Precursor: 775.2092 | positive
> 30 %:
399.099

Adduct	[2M+Na]+
Neutral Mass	376.1093
Formula	C18H20N2O5S
Instrument	Bruker timsTOF Pro 2
Collision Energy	stepped 20/40/60 eV
Ccs	270.4
